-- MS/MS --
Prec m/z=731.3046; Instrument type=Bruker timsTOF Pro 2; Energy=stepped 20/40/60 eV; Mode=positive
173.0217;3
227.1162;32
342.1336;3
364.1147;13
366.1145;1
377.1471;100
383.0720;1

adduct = [2M+Na]+
formula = C20H22N2O4
smiles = COc1cccc(C(=O)NCc2cccc(CN3CCCC3=O)c2)c1O
name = 2-hydroxy-3-methoxy-N-({3-[(2-oxopyrrolidin-1-yl)methyl]phenyl}methyl)benzamide
